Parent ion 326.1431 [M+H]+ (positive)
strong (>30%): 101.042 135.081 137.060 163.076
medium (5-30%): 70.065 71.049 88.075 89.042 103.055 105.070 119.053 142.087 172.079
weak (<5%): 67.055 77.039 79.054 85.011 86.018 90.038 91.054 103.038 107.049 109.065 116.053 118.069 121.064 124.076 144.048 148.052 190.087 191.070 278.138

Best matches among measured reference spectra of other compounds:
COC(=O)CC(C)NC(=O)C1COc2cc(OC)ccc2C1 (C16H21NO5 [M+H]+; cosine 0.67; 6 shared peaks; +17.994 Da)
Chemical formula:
C16H23NO4S
Which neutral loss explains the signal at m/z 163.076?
C6H13NO2S
Write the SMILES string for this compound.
COc1ccc2c(c1)OCC(C(=O)NC(CCO)CSC)C2
Which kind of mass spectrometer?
Bruker timsTOF Pro 2
CE:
40 eV
Collision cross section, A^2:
171.6
